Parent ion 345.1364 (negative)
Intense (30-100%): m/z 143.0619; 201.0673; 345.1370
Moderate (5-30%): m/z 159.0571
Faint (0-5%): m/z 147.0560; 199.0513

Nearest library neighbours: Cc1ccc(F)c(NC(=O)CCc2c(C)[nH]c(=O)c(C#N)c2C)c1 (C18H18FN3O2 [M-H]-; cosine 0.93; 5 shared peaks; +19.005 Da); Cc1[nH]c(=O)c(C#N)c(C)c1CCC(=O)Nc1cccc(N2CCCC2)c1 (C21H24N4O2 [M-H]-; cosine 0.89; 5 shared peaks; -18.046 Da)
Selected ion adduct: [M-H]-
Exact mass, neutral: 346.1430
Candidate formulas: C20H18N4O2 (+2.0 ppm), C10H24F2N6OS2 (+4.5 ppm), C14H26ClF3N2S (-5.9 ppm), C18H28Cl2O2 (-8.5 ppm); 73 CHNOPSFCl formulas within 10 ppm
Which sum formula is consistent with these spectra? C20H18N4O2
Interpreted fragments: 201.0673 C11H9N2O2-; 159.0571 C9H7N2O-; 143.0619 C9H7N2-
Proposed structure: Cc1[nH]c(=O)c(C#N)c(C)c1CCC(=O)Nc1cccc2cccnc12
MS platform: Bruker timsTOF Pro 2
CE: 20/40/60 eV combined
Collision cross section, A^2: 177.0
